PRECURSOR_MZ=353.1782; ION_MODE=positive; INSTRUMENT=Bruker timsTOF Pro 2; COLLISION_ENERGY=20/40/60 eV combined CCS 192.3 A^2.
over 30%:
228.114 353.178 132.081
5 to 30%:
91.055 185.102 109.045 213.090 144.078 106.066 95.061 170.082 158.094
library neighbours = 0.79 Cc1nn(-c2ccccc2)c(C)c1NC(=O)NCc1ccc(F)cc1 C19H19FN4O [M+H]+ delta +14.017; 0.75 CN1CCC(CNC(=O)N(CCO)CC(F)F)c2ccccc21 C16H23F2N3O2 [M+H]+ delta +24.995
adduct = [M+H]+
neutral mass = 352.1699
candidate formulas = C12H23ClF2N8 (+2.0 ppm), C20H21FN4O (+2.8 ppm), C16H29FO5S (-3.0 ppm), C20H24N4S (-3.5 ppm), C12H25FN6O3S (+4.6 ppm); 50 CHNOPSFCl formulas within 10 ppm
formula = C20H21FN4O
precursor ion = C20H22FN4O+
diagnostic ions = 109.045 = fluorobenzyl; 91.055 = benzyl/tropylium
rdbe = 12
smiles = Cc1ccc(-n2nc(C)c(NC(=O)NCc3ccc(F)cc3)c2C)cc1
